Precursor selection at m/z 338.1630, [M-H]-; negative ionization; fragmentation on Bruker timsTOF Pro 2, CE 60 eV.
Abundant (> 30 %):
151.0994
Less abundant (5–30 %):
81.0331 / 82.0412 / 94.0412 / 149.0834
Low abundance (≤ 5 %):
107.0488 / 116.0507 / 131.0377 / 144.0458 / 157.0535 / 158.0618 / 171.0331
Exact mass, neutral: 339.1695. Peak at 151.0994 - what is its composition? C7H11N4-. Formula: C18H21N5O2. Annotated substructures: amide, methoxy, benzene ring, indole, piperidine. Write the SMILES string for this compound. COc1cccc2[nH]cc(CC(=O)N3CCCC(c4nnc[nH]4)C3)c12.
